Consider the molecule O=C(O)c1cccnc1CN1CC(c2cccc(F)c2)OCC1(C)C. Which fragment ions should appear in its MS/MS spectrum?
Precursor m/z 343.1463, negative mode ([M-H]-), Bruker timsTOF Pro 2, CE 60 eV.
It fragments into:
mass & Relative intensity [%] \\
137.0409 & 43 \\
119.0610 & 2 \\
119.0309 & 9 \\
117.0453 & 9 \\
109.0460 & 5 \\
103.0175 & 2 \\
101.0380 & 2 \\
95.0302 & 100 \\
92.0507 & 8 \\
75.0242 & 21 \\
